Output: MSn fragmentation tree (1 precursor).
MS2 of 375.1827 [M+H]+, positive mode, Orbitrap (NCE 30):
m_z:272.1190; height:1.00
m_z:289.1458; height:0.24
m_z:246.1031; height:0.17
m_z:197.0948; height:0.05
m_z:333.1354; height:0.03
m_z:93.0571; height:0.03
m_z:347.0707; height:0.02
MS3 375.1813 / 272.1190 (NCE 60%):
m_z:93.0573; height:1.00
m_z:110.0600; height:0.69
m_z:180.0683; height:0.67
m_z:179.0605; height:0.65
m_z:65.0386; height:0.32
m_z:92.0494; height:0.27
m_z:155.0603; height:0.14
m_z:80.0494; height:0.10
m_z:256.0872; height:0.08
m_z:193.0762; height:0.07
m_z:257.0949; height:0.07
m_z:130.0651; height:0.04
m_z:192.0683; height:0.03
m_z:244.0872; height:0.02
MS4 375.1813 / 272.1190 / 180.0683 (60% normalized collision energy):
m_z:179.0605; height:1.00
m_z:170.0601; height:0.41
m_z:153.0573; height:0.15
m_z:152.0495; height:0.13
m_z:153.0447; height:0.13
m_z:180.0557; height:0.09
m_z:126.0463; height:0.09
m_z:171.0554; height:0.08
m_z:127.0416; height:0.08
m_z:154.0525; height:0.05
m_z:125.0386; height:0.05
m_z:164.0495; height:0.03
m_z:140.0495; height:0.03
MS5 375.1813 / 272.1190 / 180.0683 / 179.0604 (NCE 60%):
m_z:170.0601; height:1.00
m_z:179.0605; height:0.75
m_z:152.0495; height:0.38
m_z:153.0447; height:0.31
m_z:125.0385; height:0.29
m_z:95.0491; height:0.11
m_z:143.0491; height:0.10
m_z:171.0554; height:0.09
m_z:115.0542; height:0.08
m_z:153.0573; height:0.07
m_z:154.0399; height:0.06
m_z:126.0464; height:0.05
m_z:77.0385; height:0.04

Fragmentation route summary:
C22H23N4O2+, minus C4H9NO2 gives C18H14N3+, minus C6H6N gives C12H8N2+, minus H gives C12H7N2+
formula: C22H22N4O2
class: N-alkylindoles
smiles: CC(C)OC(=O)NC1Cc2c(n(Cc3ccccn3)c3ccc(C#N)cc23)C1
